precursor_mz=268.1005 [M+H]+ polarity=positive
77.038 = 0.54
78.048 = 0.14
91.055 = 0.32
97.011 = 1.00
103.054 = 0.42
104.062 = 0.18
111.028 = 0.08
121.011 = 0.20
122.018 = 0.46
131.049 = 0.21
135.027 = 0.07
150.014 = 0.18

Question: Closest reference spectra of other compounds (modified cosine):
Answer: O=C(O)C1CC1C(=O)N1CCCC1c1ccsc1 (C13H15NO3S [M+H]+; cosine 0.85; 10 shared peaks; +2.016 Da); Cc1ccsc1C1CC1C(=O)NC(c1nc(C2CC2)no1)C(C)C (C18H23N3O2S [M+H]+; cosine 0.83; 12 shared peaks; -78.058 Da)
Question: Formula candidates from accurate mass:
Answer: C13H17NO3S (+1.2 ppm), C10H16ClF2N3O (-6.6 ppm), C12H20Cl2FN (-9.2 ppm); 17 CHNOPSFCl formulas within 10 ppm
Question: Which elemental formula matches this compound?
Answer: C13H17NO3S
Question: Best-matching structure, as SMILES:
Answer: CCN(CC(=O)O)C(=O)C1CC1c1sccc1C
Question: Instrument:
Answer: Bruker timsTOF Pro 2
Question: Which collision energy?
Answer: 60 eV
Question: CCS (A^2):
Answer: 156.1
